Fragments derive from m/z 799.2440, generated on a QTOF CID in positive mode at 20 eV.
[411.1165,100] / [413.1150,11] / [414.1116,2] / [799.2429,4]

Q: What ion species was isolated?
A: [2M+Na]+
Q: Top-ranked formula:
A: C17H22F2N2O4S
